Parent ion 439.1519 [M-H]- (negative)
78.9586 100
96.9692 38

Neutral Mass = 440.1600
Candidate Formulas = C21H29O8P (-1.9 ppm), C17H25F4N4O3P (-2.0 ppm), C18H30ClF5O2S (+3.8 ppm); 121 CHNOPSFCl formulas within 5 ppm
Formula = C21H29O8P
Precursor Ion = C21H28O8P-
Class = Pregnane steroids
Name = Prednisolone phosphate
Smiles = CC12C=CC(=O)C=C1CCC1C2C(O)CC2(C)C1CCC2(O)C(=O)COP(=O)(O)O
Instrument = Orbitrap ID-X
Collision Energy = NCE 45%
